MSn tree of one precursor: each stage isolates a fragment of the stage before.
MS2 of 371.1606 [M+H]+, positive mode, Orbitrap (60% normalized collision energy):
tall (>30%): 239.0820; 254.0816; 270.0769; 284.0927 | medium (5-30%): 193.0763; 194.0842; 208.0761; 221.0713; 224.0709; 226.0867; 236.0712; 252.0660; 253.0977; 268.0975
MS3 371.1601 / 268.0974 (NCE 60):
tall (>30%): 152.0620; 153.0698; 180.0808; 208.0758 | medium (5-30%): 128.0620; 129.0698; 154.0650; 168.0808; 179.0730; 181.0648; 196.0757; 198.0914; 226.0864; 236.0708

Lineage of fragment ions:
C20H23N2O5+, minus C4H9NO2 gives C16H14NO3+
What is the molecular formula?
C20H22N2O5
Annotated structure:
COC(=O)c1c(C)nc(C)c(C(=O)OCC(C)C)c1-c1ccccc1N=O
What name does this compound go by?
Dehydronitrosonisoldipine
